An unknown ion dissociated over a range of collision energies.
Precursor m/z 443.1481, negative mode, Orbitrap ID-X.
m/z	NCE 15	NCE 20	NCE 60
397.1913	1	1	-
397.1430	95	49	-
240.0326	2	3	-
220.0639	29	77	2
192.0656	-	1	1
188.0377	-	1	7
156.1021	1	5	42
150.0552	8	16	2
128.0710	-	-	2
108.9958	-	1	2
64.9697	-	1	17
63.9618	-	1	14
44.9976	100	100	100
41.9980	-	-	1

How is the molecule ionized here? [M+HCOO]-
Peak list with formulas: 397.1430 C18H25N2O6S-; 220.0639 C8H14NO4S-; 156.1021 C8H14NO2-; 150.0552 C8H8NO2-; 64.9697 HO2S-; 63.9618 O2S-; 44.9976 CHO2-
Molecular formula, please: C18H26N2O6S
Tentative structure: CCOC(=O)C1CCN(S(=O)(=O)CCNC(=O)c2ccc(OC)cc2)CC1
